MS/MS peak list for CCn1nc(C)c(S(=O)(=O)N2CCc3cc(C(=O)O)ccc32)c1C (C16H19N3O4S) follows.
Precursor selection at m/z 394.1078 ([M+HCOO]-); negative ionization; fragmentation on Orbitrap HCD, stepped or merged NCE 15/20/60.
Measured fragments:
116.0509[15] [C8H6N-]
123.0931[3] [C7H11N2-]
132.0458[3] [C8H6NO-]
158.0159[3] [C5H6N2O2S-]
160.0407[5] [C9H6NO2-]
161.0485[21] [C9H7NO2-]
187.0550[13]
304.1127[6] [C15H18N3O2S-]
348.1023[100] [C16H18N3O4S-]
